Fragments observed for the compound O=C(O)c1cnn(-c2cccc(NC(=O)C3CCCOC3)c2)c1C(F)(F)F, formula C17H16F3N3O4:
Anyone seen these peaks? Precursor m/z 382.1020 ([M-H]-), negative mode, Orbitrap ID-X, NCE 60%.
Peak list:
INTENSE, >30%: 203.095 [C12H13NO2-],186.047,107.061 | MODERATE, 5-30%: 291.094,235.084,219.113,132.056,128.071 [C6H10NO2-],123.032,122.024,104.995,99.045 [C5H7O2-],90.034 [C6H4N-],88.000,43.018 [C2H3O-],41.998 [CNO-]
